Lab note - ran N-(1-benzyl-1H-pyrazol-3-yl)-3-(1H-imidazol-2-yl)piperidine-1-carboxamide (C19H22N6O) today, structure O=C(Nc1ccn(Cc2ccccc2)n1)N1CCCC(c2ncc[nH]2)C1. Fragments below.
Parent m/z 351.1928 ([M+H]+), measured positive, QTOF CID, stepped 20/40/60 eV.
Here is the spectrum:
strong (>30%): 91.055 [C7H7+] 152.119 [C8H14N3+]
medium (5-30%): 95.061 [C5H7N2+] 123.092 [C7H11N2+] 178.098 [C9H12N3O+] 200.083 [C11H10N3O+] 351.193 [C19H23N6O+]
weak (<5%): 81.046 [C4H5N2+] 83.061 [C4H7N2+] 174.103 [C10H12N3+]
